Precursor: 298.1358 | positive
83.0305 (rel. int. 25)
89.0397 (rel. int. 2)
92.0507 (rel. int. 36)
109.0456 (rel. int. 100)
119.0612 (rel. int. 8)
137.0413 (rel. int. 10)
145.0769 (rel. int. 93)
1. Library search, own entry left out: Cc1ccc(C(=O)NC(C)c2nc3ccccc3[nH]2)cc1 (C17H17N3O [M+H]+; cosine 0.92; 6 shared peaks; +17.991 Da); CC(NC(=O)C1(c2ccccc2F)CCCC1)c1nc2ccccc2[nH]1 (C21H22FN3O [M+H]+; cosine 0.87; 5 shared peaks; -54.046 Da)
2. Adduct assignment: [M+H]+
3. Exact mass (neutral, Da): 297.1277
4. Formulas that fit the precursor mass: C17H16FN3O (+2.6 ppm), C10H13F2N9 (+7.8 ppm), C12H25ClNO3P (+8.3 ppm), C12H19N5O2S (+8.7 ppm); 25 CHNOPSFCl formulas within 10 ppm
5. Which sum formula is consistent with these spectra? C17H16FN3O
6. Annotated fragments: 137.0413 C8H6FO+, 109.0456 C7H6F+
7. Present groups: amide, benzene ring, imidazole, aryl fluoride
8. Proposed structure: Cc1ccc(F)cc1C(=O)NCCc1nc2ccccc2[nH]1
9. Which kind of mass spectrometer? Bruker timsTOF Pro 2
10. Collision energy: 60 eV
11. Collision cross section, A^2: 171.5
